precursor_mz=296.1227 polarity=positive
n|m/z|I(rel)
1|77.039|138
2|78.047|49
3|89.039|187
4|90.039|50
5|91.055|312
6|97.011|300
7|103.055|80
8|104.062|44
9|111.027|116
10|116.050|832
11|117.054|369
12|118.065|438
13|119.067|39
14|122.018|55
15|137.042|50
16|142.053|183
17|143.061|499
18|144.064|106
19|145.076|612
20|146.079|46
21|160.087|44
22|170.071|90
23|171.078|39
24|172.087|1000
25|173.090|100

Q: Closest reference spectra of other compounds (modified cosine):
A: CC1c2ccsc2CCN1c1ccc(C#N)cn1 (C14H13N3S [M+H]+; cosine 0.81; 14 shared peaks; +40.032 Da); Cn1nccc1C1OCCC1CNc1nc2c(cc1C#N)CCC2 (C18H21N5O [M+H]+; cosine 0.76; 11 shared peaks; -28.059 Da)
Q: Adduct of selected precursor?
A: [M+H]+
Q: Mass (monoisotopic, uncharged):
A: 295.1143
Q: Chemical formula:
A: C17H17N3S
Q: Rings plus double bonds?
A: 11
Q: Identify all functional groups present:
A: nitrile; pyridine; thiophene
Q: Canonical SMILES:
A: CC1c2ccsc2CCN1c1nc2c(cc1C#N)CCC2
Q: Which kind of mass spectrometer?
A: Bruker timsTOF Pro 2
Q: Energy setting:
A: 60 eV
